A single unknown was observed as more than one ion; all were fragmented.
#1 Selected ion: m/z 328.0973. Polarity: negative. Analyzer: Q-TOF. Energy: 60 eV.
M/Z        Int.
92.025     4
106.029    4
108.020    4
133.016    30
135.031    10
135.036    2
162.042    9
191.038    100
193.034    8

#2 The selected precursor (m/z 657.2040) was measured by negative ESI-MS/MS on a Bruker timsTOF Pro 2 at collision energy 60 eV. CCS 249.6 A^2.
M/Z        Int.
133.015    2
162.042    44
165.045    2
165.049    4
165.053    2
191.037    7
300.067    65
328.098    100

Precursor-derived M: 329.1046 from 328.0973 as [M-H]-, 329.1056 from 657.2040 as [2M-H]-.
- Suggest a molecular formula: C16H16ClN5O
- Assign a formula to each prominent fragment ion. from the [2M-H]- precursor, 328.098 C16H15ClN5O-, 165.049 C10H10Cl-, 162.042 C6H4N5O-
- Candidate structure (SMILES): O=c1nc(NCC2(c3cccc(Cl)c3)CCC2)[nH]c2[nH]ncc12
